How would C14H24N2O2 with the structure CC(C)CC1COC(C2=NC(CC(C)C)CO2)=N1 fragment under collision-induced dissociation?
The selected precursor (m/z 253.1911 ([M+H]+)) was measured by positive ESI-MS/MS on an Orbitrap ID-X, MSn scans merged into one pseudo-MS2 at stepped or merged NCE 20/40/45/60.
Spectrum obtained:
41.0385[0.02] / 55.0540[0.63] / 58.0649[0.02] / 83.0853[0.27] / 97.0394[0.03] / 153.1020[0.16] / 225.1962[0.04] / 253.1909[1.00]
